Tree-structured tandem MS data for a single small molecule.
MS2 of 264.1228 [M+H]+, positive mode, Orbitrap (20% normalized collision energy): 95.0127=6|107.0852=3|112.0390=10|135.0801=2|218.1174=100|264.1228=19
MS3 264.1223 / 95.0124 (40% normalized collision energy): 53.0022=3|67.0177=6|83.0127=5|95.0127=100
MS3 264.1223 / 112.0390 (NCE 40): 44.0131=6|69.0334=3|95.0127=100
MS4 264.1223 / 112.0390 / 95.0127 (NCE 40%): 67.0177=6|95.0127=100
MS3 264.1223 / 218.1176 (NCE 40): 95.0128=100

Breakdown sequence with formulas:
C14H18NO4+, minus C9H15NO2 gives C5H3O2+
C14H18NO4+, minus C9H12O2 gives C5H6NO2+, minus H3N gives C5H3O2+
C14H18NO4+, minus CH2O2 gives C13H16NO2+
formula	C14H17NO4
smiles	O=C(O)C1CC2CCCCC2N1C(=O)c1ccco1
